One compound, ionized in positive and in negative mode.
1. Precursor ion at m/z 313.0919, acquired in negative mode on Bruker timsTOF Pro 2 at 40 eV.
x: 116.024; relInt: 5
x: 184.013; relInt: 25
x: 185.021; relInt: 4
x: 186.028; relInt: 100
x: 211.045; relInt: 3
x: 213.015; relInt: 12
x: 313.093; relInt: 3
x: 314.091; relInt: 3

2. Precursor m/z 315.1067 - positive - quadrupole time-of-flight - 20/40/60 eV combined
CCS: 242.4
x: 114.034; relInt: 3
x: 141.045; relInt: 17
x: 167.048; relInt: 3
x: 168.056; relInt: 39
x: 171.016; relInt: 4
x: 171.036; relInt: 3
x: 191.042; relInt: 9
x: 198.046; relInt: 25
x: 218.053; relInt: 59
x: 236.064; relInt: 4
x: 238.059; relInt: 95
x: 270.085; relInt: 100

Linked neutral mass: 314.0992 from 313.0919 as [M-H]-, 314.0994 from 315.1067 as [M+H]+
{"formula": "C13H13F3N4O2", "fragments": "from the [M+H]+ precursor, 270.085 C12H11F3N3O+; 238.059 C11H7F3N3+; 218.053 C11H6F2N3+; 171.016 C7H2F3N2+; 168.056 C10H6N3+", "smiles": "COC1CC(C(N)=O)N(c2nc(C(F)(F)F)ccc2C#N)C1"}
